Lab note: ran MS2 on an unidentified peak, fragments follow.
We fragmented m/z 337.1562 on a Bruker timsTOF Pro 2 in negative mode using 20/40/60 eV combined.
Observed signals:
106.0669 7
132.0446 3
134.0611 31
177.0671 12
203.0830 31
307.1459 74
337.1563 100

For [M-H]- the neutral molecule weighs 337.1562 + 1.0073 = 338.1635.
Candidates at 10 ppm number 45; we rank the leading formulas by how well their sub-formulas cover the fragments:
C13H22N8OS -0.7 ppm, 100%
C20H22N2O3 +1.3 ppm, 100%
C17H23FN2O4 -2.1 ppm, 100%
C15H23ClN6O +3.8 ppm, 100%
C14H23N6O2P +4.3 ppm, 100%
Equal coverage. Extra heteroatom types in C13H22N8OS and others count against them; C20H22N2O3 stands (+1.3 ppm, RDBE 11).
Consistent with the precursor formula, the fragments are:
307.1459 C19H19N2O2-, loss of formaldehyde (CH2O)
203.0830 C11H11N2O2-, loss of C9H10O
177.0671 C9H9N2O2-, loss of C11H12O
134.0611 C8H8NO-, loss of C12H13NO2
106.0669 C7H8N-, loss of C13H13NO3
Portions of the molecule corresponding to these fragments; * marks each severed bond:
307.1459 *C1(c2ccccc2)CC(NC(=O)c2cc(C3CC3)[nH]c(=O)c2)C1
177.0671 *NC(=O)c1cc(C2CC2)[nH]c(=O)c1
134.0611 *c1cc(C2CC2)[nH]c(=O)c1
Assigned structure O=C(NC1CC(CO)(c2ccccc2)C1)c1cc(C2CC2)[nH]c(=O)c1; molecular formula C20H22N2O3.
